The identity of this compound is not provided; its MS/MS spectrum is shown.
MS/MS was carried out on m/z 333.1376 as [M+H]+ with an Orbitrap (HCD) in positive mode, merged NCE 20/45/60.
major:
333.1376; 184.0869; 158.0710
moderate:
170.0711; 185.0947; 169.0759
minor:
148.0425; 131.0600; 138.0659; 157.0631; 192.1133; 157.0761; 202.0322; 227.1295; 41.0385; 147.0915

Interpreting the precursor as [M+H]+ gives M = 333.1376 - 1.0073, i.e. 332.1303 Da.
5 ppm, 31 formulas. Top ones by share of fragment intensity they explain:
C16H20N4O2S -1.1 ppm, 100%
C14H14F2N8 -1.9 ppm, 94%
C9H17FN10OS +3.5 ppm, 95%
Scoring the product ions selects C16H20N4O2S (mass error -1.1 ppm, RDBE 9).
Top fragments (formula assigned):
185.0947 C11H11N3+, loss of C5H10NO2S
184.0869 C11H10N3+, loss of C5H11NO2S
170.0711 C10H8N3+, loss of C6H13NO2S
169.0759 C11H9N2+, loss of C5H12N2O2S
158.0710 C9H8N3+, loss of C7H13NO2S
Substructure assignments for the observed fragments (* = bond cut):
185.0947 *C1CN(c2ncnc3ccccc23)C1
184.0869 *C1CN(c2ncnc3ccccc23)C1
170.0711 *CN(C*)c1ncnc2ccccc12
Identified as CN(CC1CN(c2ncnc3ccccc23)C1)S(=O)(=O)C1CC1 (molecular formula C16H20N4O2S).
Heads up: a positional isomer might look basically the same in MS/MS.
